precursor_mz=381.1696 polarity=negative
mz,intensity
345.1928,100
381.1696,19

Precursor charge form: [M+Cl]-
Molecular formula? C18H26N4O3
Precursor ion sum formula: C18H26ClN4O3-
Inferred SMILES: CC(=O)Nc1cccc(NC(=O)N2CCCN(C(=O)C(C)C)CC2)c1
Which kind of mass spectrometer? Orbitrap ID-X
CE: NCE 15
